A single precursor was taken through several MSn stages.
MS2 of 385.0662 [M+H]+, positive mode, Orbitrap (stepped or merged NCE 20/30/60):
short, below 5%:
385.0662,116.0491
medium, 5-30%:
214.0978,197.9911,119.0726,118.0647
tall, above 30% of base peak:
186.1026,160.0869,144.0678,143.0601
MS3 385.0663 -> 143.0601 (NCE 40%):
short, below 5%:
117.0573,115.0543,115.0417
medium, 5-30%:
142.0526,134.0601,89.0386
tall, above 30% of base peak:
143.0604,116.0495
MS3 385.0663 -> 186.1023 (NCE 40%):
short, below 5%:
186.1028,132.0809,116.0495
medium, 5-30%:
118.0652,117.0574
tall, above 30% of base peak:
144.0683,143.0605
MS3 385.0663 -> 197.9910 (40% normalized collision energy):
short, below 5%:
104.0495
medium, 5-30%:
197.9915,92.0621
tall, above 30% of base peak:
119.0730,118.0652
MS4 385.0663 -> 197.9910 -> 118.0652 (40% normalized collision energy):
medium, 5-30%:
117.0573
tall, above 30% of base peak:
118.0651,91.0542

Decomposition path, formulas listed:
C18H18BrN4O+ -(C9H11BrN2O)-> C9H7N2+
C18H18BrN4O+ -(C7H6BrNO)-> C11H12N3+
C18H18BrN4O+ -(C10H9N3O)-> C8H9BrN+ -(BrH)-> C8H8N+
1. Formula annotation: C18H17BrN4O
2. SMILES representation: CC(Nc1ccc(Br)cc1)C(=O)NN=Cc1c[nH]c2ccccc12
